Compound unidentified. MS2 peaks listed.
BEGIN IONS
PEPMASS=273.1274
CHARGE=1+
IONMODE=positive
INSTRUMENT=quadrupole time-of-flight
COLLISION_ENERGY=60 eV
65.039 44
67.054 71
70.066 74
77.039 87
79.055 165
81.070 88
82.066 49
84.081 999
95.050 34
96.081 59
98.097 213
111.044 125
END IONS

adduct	[M+H]+
neutral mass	272.1195
precursor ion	C12H21N2O3S+
fragments	98.097 C6H12N+, 96.081 C6H10N+, 84.081 C5H10N+, 81.070 C6H9+, 79.055 C6H7+, 77.039 C6H5+, 70.066 C4H8N+, 67.054 C5H7+
diagnostic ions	84.081 = tetrahydropyridinium (piperidine type)
formula	C12H20N2O3S
rdbe	4
groups	secondary amine, sulfonamide, piperidine, furan
smiles	Cc1cc(S(=O)(=O)NCC2CCCCN2)c(C)o1
